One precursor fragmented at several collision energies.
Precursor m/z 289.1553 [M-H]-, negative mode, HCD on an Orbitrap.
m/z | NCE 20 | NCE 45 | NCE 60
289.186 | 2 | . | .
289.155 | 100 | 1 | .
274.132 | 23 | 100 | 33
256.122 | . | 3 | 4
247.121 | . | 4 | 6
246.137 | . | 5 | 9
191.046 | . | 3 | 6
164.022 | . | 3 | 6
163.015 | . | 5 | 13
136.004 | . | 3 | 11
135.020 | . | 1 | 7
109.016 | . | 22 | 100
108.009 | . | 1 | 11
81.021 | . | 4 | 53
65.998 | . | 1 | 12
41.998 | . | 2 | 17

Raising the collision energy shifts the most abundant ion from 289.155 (C16H21N2O3-) to 109.016 (C5H3NO2-).
{"formula": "C16H22N2O3", "smiles": "N(C(=O)c1cc(=O)c(OC)c[nH]1)C1CC1C1CCCCC1"}
